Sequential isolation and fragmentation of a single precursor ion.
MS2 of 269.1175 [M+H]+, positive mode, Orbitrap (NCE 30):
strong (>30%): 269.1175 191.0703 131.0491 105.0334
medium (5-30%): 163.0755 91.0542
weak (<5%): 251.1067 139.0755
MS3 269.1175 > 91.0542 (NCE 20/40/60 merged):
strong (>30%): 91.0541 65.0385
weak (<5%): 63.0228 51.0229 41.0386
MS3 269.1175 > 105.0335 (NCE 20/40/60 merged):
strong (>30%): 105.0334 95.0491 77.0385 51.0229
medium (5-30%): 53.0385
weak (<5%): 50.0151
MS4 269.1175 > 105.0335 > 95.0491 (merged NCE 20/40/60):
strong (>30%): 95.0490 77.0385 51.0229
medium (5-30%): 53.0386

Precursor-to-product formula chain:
C17H17O3+ -(C10H10O3)-> C7H7+
C17H17O3+ -(C10H12O2)-> C7H5O+
{"formula": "C17H16O3", "smiles": "COc1ccc(C=CC(=O)c2ccccc2)cc1OC", "name": "3,4-Dimethoxychalcone"}
